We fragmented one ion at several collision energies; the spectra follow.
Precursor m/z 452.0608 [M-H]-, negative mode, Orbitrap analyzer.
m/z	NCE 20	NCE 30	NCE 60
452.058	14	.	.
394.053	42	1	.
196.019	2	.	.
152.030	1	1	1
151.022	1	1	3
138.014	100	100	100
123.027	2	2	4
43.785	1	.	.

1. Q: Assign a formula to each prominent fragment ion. 138.014 C7H6OS-
2. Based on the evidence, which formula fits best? C21H18F3NO3S2
3. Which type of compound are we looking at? Benzenoids > Benzene and substituted derivatives > Phenoxyacetic acid derivatives
4. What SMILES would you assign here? Cc1nc(-c2ccc(C(F)(F)F)cc2)sc1CSc1ccc(OCC(=O)O)c(C)c1
